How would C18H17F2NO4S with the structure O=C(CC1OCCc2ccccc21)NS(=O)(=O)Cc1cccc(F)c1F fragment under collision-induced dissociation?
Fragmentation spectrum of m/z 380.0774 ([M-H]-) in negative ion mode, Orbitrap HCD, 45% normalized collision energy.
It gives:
41.998=1.00
58.029=0.05
61.988=0.04
63.962=0.02
77.965=0.07
79.957=0.04
113.020=0.02
138.036=0.07
186.002=0.09
